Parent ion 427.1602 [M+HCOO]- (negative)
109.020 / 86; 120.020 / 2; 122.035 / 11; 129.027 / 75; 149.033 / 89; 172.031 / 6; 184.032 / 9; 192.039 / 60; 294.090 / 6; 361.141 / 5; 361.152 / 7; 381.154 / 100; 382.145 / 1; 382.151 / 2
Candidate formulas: C18H21F3N4O2 (+0.9 ppm), C23H24ClFN2 (+2.1 ppm), C14H23N8O3P (-2.8 ppm), C20H30O3S2 (-4.3 ppm); 92 CHNOPSFCl formulas within 10 ppm
Which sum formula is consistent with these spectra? C18H21F3N4O2
The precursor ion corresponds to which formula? C19H22F3N4O4-
Assigned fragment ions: 381.154 C18H20F3N4O2-; 149.033 C5H4F3N2-; 109.020 C5H2FN2-
Anyone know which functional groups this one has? amide; tertiary amine; benzene ring; morpholine; pyrazole; trifluoromethyl
Annotation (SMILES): O=C(NCC(c1ccccc1)N1CCOCC1)c1cnn(CC(F)(F)F)c1
Best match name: N-[2-(morpholin-4-yl)-2-phenylethyl]-1-(2,2,2-trifluoroethyl)-1H-pyrazole-4-carboxamide
Instrument: Bruker timsTOF Pro 2
Energy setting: 40 eV
CCS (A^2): 198.5
